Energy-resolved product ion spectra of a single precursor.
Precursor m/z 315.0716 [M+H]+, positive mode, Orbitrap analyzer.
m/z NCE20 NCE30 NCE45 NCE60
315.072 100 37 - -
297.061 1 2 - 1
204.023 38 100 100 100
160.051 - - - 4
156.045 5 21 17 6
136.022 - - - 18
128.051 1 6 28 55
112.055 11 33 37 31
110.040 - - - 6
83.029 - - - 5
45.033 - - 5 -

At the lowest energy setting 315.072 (C15H12FN4OS+) is the base peak; at the highest, 204.023 (C9H6N3OS+) is.
Formula	C15H11FN4OS
Smiles	Cc1cnc(C(=O)Nc2nc(-c3ccccn3)cs2)c(F)c1
